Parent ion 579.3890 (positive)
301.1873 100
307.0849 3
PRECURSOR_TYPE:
[2M+Na]+
Exact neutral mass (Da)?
278.1994
Give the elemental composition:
C16H26N2O2
What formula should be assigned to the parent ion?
C32H52N4NaO4+
MS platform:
Bruker timsTOF Pro 2
Energy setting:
20 eV
CCS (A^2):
243.7
